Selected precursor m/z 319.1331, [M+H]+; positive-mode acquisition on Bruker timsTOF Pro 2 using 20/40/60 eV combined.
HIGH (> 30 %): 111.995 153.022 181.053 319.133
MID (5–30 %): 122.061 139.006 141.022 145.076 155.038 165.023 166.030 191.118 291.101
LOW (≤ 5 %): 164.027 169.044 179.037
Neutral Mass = 318.1247
Precursor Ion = C16H20ClN4O+
Formula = C16H19ClN4O
Rdbe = 9
Smiles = COc1cccc(CNC2CCN(c3ncccc3Cl)C2)n1
